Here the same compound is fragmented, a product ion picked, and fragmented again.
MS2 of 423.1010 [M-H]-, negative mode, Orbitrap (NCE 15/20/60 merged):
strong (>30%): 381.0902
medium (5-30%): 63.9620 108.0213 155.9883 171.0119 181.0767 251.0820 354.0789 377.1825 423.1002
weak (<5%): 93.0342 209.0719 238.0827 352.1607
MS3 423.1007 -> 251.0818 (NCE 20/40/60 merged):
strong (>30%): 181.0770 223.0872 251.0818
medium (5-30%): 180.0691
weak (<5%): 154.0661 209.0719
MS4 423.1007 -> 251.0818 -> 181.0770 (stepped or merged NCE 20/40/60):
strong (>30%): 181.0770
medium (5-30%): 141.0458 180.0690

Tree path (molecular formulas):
C22H19N2O5S- -(C7H8O3S)-> C15H11N2O2- -(C3H2O2)-> C12H9N2-
formula	C22H20N2O5S
class	Sulfanilides
smiles	COc1ccc(S(=O)(=O)N(C(C)=O)c2ccccc2C=Cc2cc[n+]([O-])cc2)cc1
